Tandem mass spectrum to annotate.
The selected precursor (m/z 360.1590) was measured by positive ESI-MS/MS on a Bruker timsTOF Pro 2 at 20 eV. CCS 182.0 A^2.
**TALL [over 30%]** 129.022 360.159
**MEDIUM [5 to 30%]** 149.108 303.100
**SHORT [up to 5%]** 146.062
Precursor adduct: [M+H]+
Identify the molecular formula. C18H22ClN5O
Deduced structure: Cn1ncc(Cl)c1CNCC1CC(=O)N(C2CC2)C1c1cccnc1
